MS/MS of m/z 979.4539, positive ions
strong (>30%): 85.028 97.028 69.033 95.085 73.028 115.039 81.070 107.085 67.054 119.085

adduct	[M+H]+
formula	C46H74O20S
fragments	115.039 C5H7O3+; 107.085 C8H11+; 97.028 C5H5O2+; 95.085 C7H11+; 85.028 C4H5O2+; 81.070 C6H9+; 73.028 C3H5O2+; 69.033 C4H5O+
class	Lipids and lipid-like molecules > Prenol lipids
groups	alcohol; sulfate ester; glycoside; steroid-type tetracycle
smiles	CC(C)=CC1COC23CC4(CO2)C(CCC2C5(C)CCC(OC6OCC(O)C(OC7OC(COS(=O)(=O)O)C(O)C(O)C7O)C6OC6OC(CO)C(O)C6O)C(C)(C)C5CCC24C)C3C1(C)O
name	Bacopaside I
main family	Plantaginaceae
instrument	Orbitrap ID-X
collision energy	NCE 60%
